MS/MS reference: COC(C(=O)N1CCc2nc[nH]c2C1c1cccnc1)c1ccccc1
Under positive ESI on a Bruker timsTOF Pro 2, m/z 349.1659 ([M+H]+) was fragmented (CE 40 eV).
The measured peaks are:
#mz, Intensity, annotation
77.040, 6, C6H5+
91.055, 13, C7H7+
121.065, 100, C8H9O+
145.077, 6, C9H9N2+
155.061, 19, C10H7N2+
172.088, 42, C10H10N3+
184.087, 16, C11H10N3+
199.099, 44, C11H11N4+
